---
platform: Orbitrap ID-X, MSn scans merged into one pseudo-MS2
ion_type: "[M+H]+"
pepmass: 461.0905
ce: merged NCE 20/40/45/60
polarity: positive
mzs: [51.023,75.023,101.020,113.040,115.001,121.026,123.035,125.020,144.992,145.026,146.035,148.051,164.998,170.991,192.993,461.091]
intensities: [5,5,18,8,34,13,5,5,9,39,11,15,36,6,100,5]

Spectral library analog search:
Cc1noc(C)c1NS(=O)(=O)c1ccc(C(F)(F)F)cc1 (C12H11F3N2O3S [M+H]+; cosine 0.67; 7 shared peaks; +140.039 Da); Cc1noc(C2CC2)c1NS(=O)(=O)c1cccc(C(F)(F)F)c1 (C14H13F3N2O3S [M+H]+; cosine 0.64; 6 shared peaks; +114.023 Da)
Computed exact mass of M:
460.0817
Possible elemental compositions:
C26H21ClN2S2 (-0.5 ppm), C17H19Cl2FN6O4 (+0.7 ppm), C15H14F6N4O6 (+3.2 ppm), C21H15F3N4O3S (+3.3 ppm); 208 CHNOPSFCl formulas within 5 ppm
Formula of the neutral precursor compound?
C21H15F3N4O3S
Fragment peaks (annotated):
192.993 C7H4F3OS+, 148.051 C7H6N3O+, 145.026 C7H4F3+
Rings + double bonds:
15
Class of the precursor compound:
Trifluoromethylbenzenes
Structural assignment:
O=C(NCc1ccc(S(=O)(=O)c2cccc(C(F)(F)F)c2)cc1)c1cnc2[nH]ncc2c1
